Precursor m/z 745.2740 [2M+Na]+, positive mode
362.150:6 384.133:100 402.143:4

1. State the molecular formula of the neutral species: C21H19N3O3
2. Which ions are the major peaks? 384.133 C21H19N3NaO3+
3. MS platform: Bruker timsTOF Pro 2
4. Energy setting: 20 eV
5. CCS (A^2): 253.9
